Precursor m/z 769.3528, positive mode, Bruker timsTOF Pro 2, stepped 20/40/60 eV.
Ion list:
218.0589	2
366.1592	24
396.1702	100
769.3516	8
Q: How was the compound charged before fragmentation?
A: [2M+Na]+
Q: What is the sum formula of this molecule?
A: C20H24FN3O3
Q: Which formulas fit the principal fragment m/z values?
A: 366.1592 C19H22FN3NaO2+
Q: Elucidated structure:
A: COc1ccc(F)cc1CC(=O)N1CCc2c(ncn2C)C12CCOCC2
